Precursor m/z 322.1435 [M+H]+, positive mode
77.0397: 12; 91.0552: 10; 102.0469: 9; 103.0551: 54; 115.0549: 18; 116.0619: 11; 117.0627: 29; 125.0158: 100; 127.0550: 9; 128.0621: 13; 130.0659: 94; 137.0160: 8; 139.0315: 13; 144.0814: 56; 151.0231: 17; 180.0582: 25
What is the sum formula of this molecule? C15H20ClN5O
2D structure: CCCn1nnnc1CN1CCOC(c2ccccc2Cl)C1
State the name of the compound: 2-(2-chlorophenyl)-4-[(1-propyl-1H-1,2,3,4-tetrazol-5-yl)methyl]morpholine
Which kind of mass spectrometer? Bruker timsTOF Pro 2
CE: 60 eV
Collision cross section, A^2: 177.1
